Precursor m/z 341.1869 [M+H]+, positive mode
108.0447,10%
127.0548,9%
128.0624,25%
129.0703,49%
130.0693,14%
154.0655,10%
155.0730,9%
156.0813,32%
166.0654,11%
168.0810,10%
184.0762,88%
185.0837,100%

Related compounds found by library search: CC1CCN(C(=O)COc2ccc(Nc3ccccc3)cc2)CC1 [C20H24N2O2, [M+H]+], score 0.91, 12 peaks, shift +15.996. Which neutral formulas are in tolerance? C14H30Cl2N4O (-0.1 ppm), C13H24N8OS (+0.7 ppm), C11H26FN6O3P (+2.4 ppm), C20H24N2O3 (+2.7 ppm), C13H21FN8O2 (+7.3 ppm); 42 CHNOPSFCl formulas within 10 ppm. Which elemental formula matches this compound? C20H24N2O3. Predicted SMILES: CC1CN(C(=O)COc2ccc(Nc3ccccc3)cc2)CC(C)O1. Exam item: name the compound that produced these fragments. 1-(2,6-dimethylmorpholin-4-yl)-2-[4-(phenylamino)phenoxy]ethan-1-one. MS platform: Bruker timsTOF Pro 2. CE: 60 eV. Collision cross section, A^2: 195.0.
